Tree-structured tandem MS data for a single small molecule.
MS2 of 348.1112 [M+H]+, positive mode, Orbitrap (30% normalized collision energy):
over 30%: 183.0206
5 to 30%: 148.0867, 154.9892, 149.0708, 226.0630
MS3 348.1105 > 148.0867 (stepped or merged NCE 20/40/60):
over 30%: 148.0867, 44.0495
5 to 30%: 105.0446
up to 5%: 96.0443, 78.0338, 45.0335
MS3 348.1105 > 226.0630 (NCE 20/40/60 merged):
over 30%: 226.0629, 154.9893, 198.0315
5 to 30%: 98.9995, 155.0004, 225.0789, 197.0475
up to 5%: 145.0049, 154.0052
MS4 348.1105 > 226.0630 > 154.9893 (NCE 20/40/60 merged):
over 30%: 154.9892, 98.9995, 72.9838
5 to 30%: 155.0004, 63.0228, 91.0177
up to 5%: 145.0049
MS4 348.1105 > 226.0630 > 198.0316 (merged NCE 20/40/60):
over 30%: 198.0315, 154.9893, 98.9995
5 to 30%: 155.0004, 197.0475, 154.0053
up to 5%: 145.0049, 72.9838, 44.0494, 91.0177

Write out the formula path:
C17H19ClN3O3+ -(C9H9ClO3)-> C8H10N3+
C17H19ClN3O3+ -(C6H6N2O)-> C11H13ClNO2+ -(C4H9N)-> C7H4ClO2+
C17H19ClN3O3+ -(C6H6N2O)-> C11H13ClNO2+ -(C2H4)-> C9H9ClNO2+
Q: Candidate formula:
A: C17H18ClN3O3
Q: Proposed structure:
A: CCOc1ccc(C(=O)NCCNC(=O)c2ccccn2)cc1Cl
